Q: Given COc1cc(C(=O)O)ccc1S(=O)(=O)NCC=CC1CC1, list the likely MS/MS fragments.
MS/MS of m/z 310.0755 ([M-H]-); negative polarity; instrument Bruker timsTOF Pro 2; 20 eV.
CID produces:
141.001 9
160.044 3
171.012 3
186.023 64
206.028 3
234.059 3
251.062 6
266.086 100
310.075 36
